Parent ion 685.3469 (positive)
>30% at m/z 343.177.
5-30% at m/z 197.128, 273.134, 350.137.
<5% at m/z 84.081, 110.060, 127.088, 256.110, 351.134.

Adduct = [2M+H]+
Formula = C18H22N4O3
Fragments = 343.177 C18H23N4O3+; 273.134 C14H17N4O2+; 256.110 C14H14N3O2+; 197.128 C10H17N2O2+; 84.081 C5H10N+
Smiles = N(C(=O)C(C)C)C1CCCN(C(=O)C(=O)Nc2cccc(C#N)c2)C1
Instrument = Bruker timsTOF Pro 2
Collision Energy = stepped 20/40/60 eV
Ccs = 260.2
